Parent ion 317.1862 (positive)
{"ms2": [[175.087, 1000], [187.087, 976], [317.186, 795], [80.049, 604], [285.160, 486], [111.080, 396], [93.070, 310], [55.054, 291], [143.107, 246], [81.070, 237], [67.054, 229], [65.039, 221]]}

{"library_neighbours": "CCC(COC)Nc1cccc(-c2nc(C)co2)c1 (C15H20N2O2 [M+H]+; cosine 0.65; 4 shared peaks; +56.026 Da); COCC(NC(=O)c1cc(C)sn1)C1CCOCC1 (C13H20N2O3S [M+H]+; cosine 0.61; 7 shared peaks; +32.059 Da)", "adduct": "[M+H]+", "formula": "C18H24N2O3", "precursor_ion": "C18H25N2O3+", "fragments": "187.087 C11H11N2O+, 175.087 C10H11N2O+, 80.049 C5H6N+", "smiles": "COCC(Nc1ccc2nc(C3CC3)oc2c1)C1CCOCC1", "name": "2-cyclopropyl-N-[2-methoxy-1-(oxan-4-yl)ethyl]-1,3-benzoxazol-6-amine", "instrument": "Orbitrap ID-X, MSn scans merged into one pseudo-MS2", "collision_energy": "merged NCE 20/30/40/60"}
